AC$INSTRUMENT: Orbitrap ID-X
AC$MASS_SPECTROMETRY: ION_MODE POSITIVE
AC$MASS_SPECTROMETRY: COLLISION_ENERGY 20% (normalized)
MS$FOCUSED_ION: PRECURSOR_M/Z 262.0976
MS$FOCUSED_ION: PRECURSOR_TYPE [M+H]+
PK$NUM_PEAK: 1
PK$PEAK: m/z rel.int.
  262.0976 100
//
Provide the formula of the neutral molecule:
C16H11N3O
